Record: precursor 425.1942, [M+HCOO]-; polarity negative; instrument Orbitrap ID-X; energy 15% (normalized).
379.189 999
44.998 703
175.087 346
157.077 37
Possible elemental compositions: C20H24N6O2 (-0.2 ppm), C12H25F5N6O2 (+0.2 ppm), C17H28ClF3N4 (+1.4 ppm), C17H33FN2O2S2 (-2.0 ppm); 31 CHNOPSFCl formulas within 5 ppm
From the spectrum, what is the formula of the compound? C20H24N6O2
Structural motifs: lactam, urea, benzene ring, piperidine, pyrimidine
Resolved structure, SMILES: O=C(Nc1ccccc1N1CCCC1=O)NC1CCCN(c2ncccn2)C1
